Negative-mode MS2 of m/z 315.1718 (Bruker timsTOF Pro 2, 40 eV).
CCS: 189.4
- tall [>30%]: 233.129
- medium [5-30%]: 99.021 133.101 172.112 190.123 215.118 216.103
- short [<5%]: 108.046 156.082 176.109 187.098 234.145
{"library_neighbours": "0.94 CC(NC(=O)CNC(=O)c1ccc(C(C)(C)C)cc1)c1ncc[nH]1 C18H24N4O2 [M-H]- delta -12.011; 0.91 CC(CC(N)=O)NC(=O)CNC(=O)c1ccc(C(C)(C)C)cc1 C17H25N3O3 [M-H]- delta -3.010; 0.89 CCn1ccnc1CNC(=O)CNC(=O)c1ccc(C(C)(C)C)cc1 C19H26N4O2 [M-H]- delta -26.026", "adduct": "[M-H]-", "formula": "C18H24N2O3", "rdbe": "8", "smiles": "C#CCC(CO)NC(=O)CNC(=O)c1ccc(C(C)(C)C)cc1"}
